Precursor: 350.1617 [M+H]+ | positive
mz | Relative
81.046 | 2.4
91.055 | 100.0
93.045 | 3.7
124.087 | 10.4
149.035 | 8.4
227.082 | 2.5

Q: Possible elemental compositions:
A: C19H19N5O2 (+1.6 ppm), C9H25F2N7OS2 (+4.1 ppm), C15H27NO6S (-4.3 ppm), C11H26ClF2N5OS (+8.5 ppm); 55 CHNOPSFCl formulas within 10 ppm
Q: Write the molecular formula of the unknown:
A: C19H19N5O2
Q: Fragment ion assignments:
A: 149.035 C7H5N2O2+, 124.087 C6H10N3+, 91.055 C7H7+
Q: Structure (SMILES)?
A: CN(Cc1cnccn1)C(=O)Nc1ccnc(OCc2ccccc2)c1
Q: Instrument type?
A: Bruker timsTOF Pro 2
Q: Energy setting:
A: 40 eV
Q: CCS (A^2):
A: 185.3
